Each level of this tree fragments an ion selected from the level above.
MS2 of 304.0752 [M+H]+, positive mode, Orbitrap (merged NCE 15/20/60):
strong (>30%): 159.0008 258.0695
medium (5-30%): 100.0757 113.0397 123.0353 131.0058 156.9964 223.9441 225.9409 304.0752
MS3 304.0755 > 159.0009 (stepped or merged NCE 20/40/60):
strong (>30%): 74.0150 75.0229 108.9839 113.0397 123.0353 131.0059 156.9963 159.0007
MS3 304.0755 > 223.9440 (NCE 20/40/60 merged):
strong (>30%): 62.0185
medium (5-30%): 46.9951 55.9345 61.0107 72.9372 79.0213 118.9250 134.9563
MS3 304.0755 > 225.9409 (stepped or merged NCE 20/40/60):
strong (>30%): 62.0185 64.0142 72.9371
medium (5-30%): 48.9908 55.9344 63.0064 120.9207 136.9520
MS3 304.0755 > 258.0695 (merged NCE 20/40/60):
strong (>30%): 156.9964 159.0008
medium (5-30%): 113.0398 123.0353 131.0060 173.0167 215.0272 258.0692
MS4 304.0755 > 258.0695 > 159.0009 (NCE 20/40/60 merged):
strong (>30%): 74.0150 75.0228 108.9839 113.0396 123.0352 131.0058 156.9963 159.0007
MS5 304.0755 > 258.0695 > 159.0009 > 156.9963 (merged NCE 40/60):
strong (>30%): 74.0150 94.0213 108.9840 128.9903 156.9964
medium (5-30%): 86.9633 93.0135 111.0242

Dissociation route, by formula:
C13H16ClFNO4+ -(C6H11NO3)-> C7H5ClFO+
C13H16ClFNO4+ -(CH2O2)-> C12H14ClFNO2+ -(C5H9NO)-> C7H5ClFO+
Question: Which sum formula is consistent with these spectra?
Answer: C13H15ClFNO4
Question: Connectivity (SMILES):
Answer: c1(Cl)cc(F)ccc1OCC(=O)N(C)CCCC(=O)O
